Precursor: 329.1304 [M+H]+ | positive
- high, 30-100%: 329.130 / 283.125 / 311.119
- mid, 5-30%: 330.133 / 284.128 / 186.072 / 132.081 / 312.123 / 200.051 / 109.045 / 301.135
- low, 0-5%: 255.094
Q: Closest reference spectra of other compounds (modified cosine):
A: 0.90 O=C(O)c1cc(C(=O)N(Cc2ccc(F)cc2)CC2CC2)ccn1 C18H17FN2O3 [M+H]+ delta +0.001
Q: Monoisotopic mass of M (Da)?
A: 328.1223
Q: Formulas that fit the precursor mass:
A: C18H17FN2O3 (+2.4 ppm), C11H25N2O5PS (+2.9 ppm), C14H23ClF2O4 (-6.6 ppm), C16H17ClN6 (+8.5 ppm); 62 CHNOPSFCl formulas within 10 ppm
Q: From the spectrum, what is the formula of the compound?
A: C18H17FN2O3
Q: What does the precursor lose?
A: H2O (water) to 311.119; CO (carbon monoxide) to 301.135; CH2O2 (formic acid (or H2O + CO)) to 283.125
Q: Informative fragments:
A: 109.045 = fluorobenzyl
Q: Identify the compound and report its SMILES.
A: C(=O)(O)c1cc(C(=O)N(Cc2ccccc2F)C2CCC2)ccn1
Q: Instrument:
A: Bruker timsTOF Pro 2
Q: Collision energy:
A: 20 eV
Q: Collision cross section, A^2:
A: 176.1
